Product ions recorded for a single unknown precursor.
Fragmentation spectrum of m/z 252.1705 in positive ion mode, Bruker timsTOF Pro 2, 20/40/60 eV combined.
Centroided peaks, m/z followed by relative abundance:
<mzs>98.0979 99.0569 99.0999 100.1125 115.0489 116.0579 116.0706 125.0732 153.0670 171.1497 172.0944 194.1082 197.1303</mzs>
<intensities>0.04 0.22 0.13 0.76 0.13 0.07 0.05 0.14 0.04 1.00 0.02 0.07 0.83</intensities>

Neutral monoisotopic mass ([M+H]+): 252.1705 - 1.0073 = 251.1632 Da
Formula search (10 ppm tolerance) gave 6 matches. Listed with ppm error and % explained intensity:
C13H21N3O2 -0.6 ppm, 86%
C8H22ClN7 +2.8 ppm, 76%
C10H22FN3O3 -5.2 ppm, 83%
C11H26NO3P -7.2 ppm, 53%
C11H20F3N3 +9.1 ppm, 27%
With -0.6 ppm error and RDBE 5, C13H21N3O2 fits the fragments better than the alternatives.
Consistent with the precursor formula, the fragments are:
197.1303 C10H17N2O2+, loss of C3H5N
171.1497 C9H19N2O+, loss of C4H3NO
125.0732 C6H9N2O+, loss of C7H13NO
116.0579 C4H8N2O2+, loss of C9H14N
115.0489 C4H7N2O2+, loss of C9H15N
100.1125 C6H14N+, loss of C7H8N2O2
99.0569 C4H7N2O+, loss of C9H15NO
Structure: C#CCNC(=O)NC(C)C(=O)N1CCCCC1C (C13H21N3O2).
